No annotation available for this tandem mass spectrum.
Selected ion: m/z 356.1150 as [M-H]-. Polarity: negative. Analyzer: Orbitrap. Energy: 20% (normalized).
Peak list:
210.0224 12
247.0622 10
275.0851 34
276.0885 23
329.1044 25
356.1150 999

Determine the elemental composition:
C20H15N5O2
Please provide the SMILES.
C#CCNC(=O)c1cc(-c2cccnc2)nc2c1cnn2Cc1ccco1
